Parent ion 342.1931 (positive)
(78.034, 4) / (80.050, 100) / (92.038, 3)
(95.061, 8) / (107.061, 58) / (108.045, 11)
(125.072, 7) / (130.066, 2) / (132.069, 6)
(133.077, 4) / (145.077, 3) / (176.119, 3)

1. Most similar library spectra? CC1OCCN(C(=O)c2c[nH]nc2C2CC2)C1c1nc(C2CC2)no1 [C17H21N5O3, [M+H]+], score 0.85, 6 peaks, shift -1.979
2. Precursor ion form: [M+H]+
3. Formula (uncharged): C18H23N5O2
4. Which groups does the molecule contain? amide; tertiary amine; pyridine; pyrrolidine
5. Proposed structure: CC(=O)NCc1cc(OC2CCN(Cc3ccnc(N)c3)C2)ccn1
6. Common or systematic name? N-{[4-({1-[(2-aminopyridin-4-yl)methyl]pyrrolidin-3-yl}oxy)pyridin-2-yl]methyl}acetamide
7. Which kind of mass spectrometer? Bruker timsTOF Pro 2
8. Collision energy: 60 eV
9. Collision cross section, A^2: 171.0
